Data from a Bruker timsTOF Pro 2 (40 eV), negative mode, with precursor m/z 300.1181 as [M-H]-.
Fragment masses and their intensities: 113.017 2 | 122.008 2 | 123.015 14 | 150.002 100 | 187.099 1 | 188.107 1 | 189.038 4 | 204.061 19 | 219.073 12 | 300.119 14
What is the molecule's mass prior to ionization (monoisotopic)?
301.1249
Assign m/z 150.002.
C7H4NOS-
Which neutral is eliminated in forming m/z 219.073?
C4H5N2
Write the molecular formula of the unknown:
C16H19N3OS
How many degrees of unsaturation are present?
9
Enter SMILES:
C1CCC(C(=O)Nc2ccc(Sc3nccn3C)cc2)C1
Which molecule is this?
N-{4-[(1-methyl-1H-imidazol-2-yl)sulfanyl]phenyl}cyclopentanecarboxamide
